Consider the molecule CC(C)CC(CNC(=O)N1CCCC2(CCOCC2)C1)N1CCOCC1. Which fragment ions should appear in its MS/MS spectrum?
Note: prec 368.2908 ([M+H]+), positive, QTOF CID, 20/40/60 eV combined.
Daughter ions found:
368.2925 999
213.1606 419
281.2233 386
182.1184 125
156.1394 85
110.0973 58
152.1078 55
88.0769 29
93.0708 27
164.1078 22
CCS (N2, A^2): 195.2
